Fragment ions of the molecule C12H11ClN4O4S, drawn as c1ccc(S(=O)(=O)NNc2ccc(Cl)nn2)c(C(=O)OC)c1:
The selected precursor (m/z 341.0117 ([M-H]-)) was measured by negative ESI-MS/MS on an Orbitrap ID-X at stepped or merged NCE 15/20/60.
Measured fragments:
```
107.049 6
151.039 10
181.991 6
199.006 72
245.022 18
308.984 100
341.009 7
```
